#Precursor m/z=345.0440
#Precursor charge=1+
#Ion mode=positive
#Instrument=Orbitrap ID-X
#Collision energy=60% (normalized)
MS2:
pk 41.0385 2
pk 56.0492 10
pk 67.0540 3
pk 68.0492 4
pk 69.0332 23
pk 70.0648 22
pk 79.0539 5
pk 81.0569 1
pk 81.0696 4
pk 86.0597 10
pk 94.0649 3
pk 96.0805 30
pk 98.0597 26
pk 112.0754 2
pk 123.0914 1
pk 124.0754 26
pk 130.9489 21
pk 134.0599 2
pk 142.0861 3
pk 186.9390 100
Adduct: [M+H]+
Neutral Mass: 344.0372
Precursor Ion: C13H18BrN2O4+
Diagnostic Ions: 70.0648 = pyrrolinium (proline/pyrrolidine immonium)
Formula: C13H17BrN2O4
Rdbe: 6
Smiles: Cc1cc(C(=O)NCC(O)CN2CCCC2=O)oc1Br
